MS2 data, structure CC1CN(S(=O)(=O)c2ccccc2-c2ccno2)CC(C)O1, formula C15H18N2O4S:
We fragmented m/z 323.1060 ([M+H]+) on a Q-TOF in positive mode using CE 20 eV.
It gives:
abundant (> 30 %): 114.0918 [C6H12NO+] 115.0996 [C6H13NO+] 130.0867 305.0957 [C15H17N2O3S+] 323.1064 [C15H19N2O4S+]
less abundant (5–30 %): 208.0070 [C9H6NO3S+] 265.0643 [C12H13N2O3S+]
CCS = 165.1
